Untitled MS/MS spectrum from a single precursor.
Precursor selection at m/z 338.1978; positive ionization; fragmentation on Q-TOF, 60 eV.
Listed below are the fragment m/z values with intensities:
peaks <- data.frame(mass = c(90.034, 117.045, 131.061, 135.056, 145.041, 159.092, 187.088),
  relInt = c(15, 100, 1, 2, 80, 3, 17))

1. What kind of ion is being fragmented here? [M+H]+
2. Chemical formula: C19H23N5O
3. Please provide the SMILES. CC(C)n1cnc2cc(C(=O)N3CCCC(c4ccn[nH]4)C3)ccc21
4. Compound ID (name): 1-(propan-2-yl)-5-[3-(1H-pyrazol-5-yl)piperidine-1-carbonyl]-1H-1,3-benzodiazole
